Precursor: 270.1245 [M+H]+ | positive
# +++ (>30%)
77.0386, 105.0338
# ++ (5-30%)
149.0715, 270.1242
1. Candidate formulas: C10H18F3N3S (-0.5 ppm), C15H15N3O2 (+3.0 ppm), C13H20NO3P (-3.2 ppm), C10H21FNO4P (-7.4 ppm); 18 CHNOPSFCl formulas within 10 ppm
2. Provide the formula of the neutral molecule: C15H15N3O2
3. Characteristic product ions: 105.0338 = benzoyl; 77.0386 = phenyl
4. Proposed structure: Cc1noc(C23CC(CN2C(=O)c2ccccc2)C3)n1
5. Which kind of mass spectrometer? Bruker timsTOF Pro 2
6. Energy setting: 20/40/60 eV combined
7. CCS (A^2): 158.0
